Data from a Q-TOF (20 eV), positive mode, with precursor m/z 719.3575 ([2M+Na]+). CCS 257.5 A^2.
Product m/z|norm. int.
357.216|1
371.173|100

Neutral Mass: 348.1838
Formula: C22H24N2O2
Fragments: 371.173 C22H24N2NaO2+
